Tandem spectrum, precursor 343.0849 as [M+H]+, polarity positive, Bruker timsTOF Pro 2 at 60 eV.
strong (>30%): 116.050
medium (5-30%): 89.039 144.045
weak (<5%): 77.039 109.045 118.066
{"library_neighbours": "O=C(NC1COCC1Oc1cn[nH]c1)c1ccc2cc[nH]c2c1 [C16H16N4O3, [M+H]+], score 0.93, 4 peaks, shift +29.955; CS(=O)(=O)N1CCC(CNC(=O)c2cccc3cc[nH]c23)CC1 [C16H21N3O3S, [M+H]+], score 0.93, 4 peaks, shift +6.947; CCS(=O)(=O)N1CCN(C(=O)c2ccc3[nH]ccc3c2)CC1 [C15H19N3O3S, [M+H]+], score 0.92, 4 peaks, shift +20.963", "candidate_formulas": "C18H15ClN2O3 (+1.5 ppm), C15H16ClFN2O4 (-1.9 ppm), C10H13F3N4O6 (-3.2 ppm), C9H20ClN6O2PS (-5.4 ppm), C13H15FN4O4S (-6.4 ppm); 103 CHNOPSFCl formulas within 10 ppm", "formula": "C18H15ClN2O3", "diagnostic_ions": "77.039 = phenyl", "smiles": "O=C(O)CC(NC(=O)c1cccc2[nH]ccc12)c1cccc(Cl)c1"}
